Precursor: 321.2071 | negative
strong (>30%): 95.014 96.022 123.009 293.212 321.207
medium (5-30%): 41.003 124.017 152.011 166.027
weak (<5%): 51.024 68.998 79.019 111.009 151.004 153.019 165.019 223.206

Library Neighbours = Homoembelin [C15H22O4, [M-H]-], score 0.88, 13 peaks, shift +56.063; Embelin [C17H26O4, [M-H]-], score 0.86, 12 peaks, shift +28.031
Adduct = [M-H]-
Candidate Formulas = C19H30O4 (-0.1 ppm), C13H31N4O3P (+3.1 ppm), C16H31FO5 (-3.6 ppm), C20H31FS (+4.1 ppm); 10 CHNOPSFCl formulas within 5 ppm
Formula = C19H30O4
Fragments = 293.212 C18H29O3-; 166.027 C8H6O4-; 152.011 C7H4O4-; 124.017 C6H4O3-; 123.009 C6H3O3-; 96.022 C5H4O2-; 95.014 C5H3O2-; 41.003 C2HO-
Neutral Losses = CO (carbon monoxide) to 293.212
Class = Organic oxygen compounds > Organooxygen compounds
Np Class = Polyketides; Aromatic polyketides
Smiles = CCCCCCCCCCCCCC1=C(O)C(=O)C=C(O)C1=O
Name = Rapanone
Instrument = Orbitrap ID-X, MSn scans merged into one pseudo-MS2
Collision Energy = stepped or merged NCE 20/40/60
